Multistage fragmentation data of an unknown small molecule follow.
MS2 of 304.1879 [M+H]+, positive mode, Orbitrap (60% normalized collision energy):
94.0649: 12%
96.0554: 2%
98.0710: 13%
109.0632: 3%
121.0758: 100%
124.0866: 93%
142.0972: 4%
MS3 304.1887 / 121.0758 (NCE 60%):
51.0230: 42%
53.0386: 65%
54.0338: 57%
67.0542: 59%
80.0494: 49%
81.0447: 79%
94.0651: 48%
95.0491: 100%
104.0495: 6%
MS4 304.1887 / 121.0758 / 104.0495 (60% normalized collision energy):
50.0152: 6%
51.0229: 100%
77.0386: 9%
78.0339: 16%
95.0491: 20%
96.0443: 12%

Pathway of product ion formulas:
C14H22N7O+, minus C7H13N5O gives C7H9N2+, minus H3N gives C7H6N+
Formula: C14H21N7O
Smiles: CCc1nc(C(C)NC(=O)NC2CCCc3cn[nH]c32)n[nH]1
